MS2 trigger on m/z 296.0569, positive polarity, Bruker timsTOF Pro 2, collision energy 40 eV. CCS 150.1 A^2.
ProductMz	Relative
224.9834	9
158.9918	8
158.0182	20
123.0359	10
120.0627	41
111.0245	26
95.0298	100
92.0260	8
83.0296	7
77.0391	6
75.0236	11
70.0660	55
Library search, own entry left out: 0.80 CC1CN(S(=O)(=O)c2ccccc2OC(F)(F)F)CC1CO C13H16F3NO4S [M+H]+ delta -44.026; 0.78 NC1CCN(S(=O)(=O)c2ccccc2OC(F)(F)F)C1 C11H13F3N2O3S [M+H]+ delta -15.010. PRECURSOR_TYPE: [M+H]+. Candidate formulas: C14H14FNOS2 (-1.6 ppm), C11H12F3NO3S (+2.1 ppm), C8H12Cl2FN7 (-6.5 ppm); 48 CHNOPSFCl formulas within 10 ppm. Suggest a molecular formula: C11H12F3NO3S. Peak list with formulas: 224.9834 C7H4F3O3S+; 123.0359 C3H9NO2S+; 92.0260 C6H4O+; 77.0391 C6H5+; 70.0660 C4H8N+. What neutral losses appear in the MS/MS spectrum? C4H9N (pyrrolidine) to 224.9834. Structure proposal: O(c1ccccc1S(=O)(=O)N1CCCC1)C(F)(F)F.
